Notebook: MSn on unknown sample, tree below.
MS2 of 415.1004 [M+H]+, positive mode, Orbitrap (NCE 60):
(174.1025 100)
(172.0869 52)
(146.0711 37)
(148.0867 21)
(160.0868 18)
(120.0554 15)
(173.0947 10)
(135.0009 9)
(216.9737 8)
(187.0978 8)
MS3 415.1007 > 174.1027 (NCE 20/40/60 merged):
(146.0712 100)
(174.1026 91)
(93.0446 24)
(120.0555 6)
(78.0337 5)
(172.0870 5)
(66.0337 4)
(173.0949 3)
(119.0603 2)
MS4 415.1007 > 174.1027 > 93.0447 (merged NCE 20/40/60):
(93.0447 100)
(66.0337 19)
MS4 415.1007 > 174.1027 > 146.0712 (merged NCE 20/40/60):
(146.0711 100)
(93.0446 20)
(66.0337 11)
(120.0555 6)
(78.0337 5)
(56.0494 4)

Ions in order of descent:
C18H19N6O2S2+ -(C8H7N3O2S2)-> C10H12N3+ -(C2H4)-> C8H8N3+
FORMULA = C18H18N6O2S2
SMILES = CCn1c(C2CCN(S(=O)(=O)c3cccc4nsnc34)C2)nc2cccnc21
NAME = 4-[(3-{3-ETHYL-3H-IMIDAZO[4,5-B]PYRIDIN-2-YL}PYRROLIDIN-1-YL)SULFONYL]-2,1,3-BENZOTHIADIAZOLE
